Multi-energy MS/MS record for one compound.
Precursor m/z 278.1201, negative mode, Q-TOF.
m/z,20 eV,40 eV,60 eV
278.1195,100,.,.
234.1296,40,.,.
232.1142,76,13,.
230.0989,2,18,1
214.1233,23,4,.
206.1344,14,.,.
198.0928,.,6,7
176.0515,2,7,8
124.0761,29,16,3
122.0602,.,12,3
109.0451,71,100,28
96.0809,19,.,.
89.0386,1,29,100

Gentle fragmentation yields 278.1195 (C15H17FNO3-) as the main ion, while stronger fragmentation makes 89.0386 (C7H5-) the main ion.
{"adduct": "[M-H]-", "fragments": "234.1296 C14H17FNO-; 232.1142 C14H15FNO-; 230.0989 C14H13FNO-; 214.1233 C14H16NO-; 206.1344 C13H17FN-; 124.0761 C7H10NO-; 122.0602 C7H8NO-; 109.0451 C7H6F-", "formula": "C15H18FNO3", "smiles": "Cc1cc(F)cc(C(=O)N2CCCC(C)C2C(=O)O)c1"}
